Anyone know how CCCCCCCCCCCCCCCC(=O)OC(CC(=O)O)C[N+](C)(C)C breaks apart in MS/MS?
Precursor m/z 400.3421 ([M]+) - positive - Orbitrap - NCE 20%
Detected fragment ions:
400.3423   100, 85.0280   26, 341.2685   9, 60.0805   6, 239.2367   2
